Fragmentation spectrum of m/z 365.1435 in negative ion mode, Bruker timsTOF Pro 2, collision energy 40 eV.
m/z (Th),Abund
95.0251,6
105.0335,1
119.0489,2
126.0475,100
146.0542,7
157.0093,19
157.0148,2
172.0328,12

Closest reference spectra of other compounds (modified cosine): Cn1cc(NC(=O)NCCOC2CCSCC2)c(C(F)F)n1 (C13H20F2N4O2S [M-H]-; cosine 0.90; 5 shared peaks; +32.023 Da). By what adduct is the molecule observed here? [M-H]-. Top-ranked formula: C17H20F2N4O3. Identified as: 3-[3-(difluoromethyl)-1-methyl-1H-pyrazol-4-yl]-1-[(2-phenyl-1,4-dioxan-2-yl)methyl]urea. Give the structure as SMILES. Cn1cc(NC(=O)NCC2(c3ccccc3)COCCO2)c(C(F)F)n1.
